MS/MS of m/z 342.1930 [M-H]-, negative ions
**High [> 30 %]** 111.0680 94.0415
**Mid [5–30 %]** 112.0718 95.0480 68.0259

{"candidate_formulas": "C18H33NOS2 (-0.2 ppm), C18H25N5O2 (-1.6 ppm), C9H27FN9O2P (-1.9 ppm), C10H30ClN9S (-8.9 ppm), C15H28F3NO4 (+9.4 ppm); 28 CHNOPSFCl formulas within 10 ppm", "formula": "C18H25N5O2", "fragments": "111.0680 C4H7N4-; 94.0415 C4H4N3-; 68.0259 C2H2N3-", "smiles": "CC(NC(=O)NCc1ccc(OC2CCCCC2)cc1)c1nc[nH]n1", "instrument": "Bruker timsTOF Pro 2", "collision_energy": "60 eV", "ccs": "193.3"}
